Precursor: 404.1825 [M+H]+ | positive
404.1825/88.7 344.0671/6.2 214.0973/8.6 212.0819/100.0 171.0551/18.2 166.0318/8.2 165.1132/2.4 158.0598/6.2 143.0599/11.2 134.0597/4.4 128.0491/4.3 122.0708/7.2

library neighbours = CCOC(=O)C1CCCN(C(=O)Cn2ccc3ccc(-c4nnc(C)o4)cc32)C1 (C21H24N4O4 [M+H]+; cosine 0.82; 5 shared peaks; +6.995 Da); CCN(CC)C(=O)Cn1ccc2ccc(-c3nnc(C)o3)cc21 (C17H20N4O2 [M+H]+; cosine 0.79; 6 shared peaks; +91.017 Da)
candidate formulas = C21H21N7O2 (-1.1 ppm), C11H30N7O5PS (-3.6 ppm), C12H30ClN7O4S (-4.0 ppm); 55 CHNOPSFCl formulas within 5 ppm
formula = C21H21N7O2
precursor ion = C21H22N7O2+
fragments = 214.0973 C12H12N3O+; 212.0819 C12H10N3O+; 171.0551 C10H7N2O+; 158.0598 C10H8NO+; 143.0599 C9H7N2+; 128.0491 C9H6N+; 122.0708 C6H8N3+
groups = amide; benzene ring; indole; piperazine; pyrimidine
smiles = Cc1nnc(-c2ccc3ccn(CC(=O)N4CCN(c5ncccn5)CC4)c3c2)o1
name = 2-[6-(5-METHYL-1,3,4-OXADIAZOL-2-YL)-1H-INDOL-1-YL]-1-[4-(PYRIMIDIN-2-YL)PIPERAZIN-1-YL]ETHAN-1-ONE
instrument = Orbitrap ID-X
collision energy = merged NCE 20/45/60
